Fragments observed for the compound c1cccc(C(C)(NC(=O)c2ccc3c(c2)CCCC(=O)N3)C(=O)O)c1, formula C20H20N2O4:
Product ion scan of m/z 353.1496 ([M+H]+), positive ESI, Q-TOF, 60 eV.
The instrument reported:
- major (above 30% of base peak): 105.058 [C7H7N+]; 115.055 [C9H7+]; 116.062 [C9H8+]; 117.058 [C8H7N+]; 117.070 [C9H9+]; 118.066 [C8H8N+]; 132.081 [C9H10N+]; 144.057 [C10H8O+]; 160.076 [C10H10NO+]; 188.072 [C11H10NO2+]
- moderate (5-30%): 91.054 [C7H7+]; 103.055 [C8H7+]; 104.050 [C7H6N+]; 133.053 [C8H7NO+]; 145.065 [C10H9O+]; 171.045 [C11H7O2+]
Collision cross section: 189.6
